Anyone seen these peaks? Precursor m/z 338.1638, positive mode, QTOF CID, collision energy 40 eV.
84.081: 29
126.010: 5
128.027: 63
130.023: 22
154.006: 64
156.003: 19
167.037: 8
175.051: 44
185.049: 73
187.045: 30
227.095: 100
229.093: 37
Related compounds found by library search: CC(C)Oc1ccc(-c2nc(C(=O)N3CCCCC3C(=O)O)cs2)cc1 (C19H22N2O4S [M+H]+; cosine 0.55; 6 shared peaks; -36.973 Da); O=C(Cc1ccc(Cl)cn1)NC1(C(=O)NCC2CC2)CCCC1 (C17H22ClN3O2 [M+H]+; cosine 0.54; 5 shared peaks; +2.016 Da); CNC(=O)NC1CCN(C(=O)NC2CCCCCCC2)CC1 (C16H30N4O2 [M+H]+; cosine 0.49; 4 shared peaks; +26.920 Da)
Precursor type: [M+H]+
Monoisotopic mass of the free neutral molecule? 337.1557
Formulas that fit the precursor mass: C12H21F2N5O4 (+1.1 ppm), C17H24ClN3O2 (+2.4 ppm), C11H24F4N3O2P (+6.8 ppm); 39 CHNOPSFCl formulas within 10 ppm
Give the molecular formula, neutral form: C17H24ClN3O2
Which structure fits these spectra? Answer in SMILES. c1c(C(=O)N(C)C(C)C)ccc(Cl)c1NC(=O)CNCC1CC1
